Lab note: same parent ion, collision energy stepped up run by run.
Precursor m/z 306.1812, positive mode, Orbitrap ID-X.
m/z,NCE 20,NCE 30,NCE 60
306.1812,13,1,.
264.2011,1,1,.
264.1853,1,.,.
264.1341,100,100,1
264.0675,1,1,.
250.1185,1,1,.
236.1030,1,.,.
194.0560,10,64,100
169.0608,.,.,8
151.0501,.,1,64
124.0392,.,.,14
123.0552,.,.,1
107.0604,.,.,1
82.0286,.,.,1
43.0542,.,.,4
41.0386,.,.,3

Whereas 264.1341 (C13H18N3O3+) is the most intense fragment under gentle conditions, 194.0560 (C8H8N3O3+) prevails under harsh ones.
{"adduct": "[M+H]+", "fragments": "264.1341 C13H18N3O3+, 194.0560 C8H8N3O3+", "formula": "C16H23N3O3", "smiles": "CCCOc1ccnc2c1c(=O)n(CCC(C)C)c(=O)n2C"}
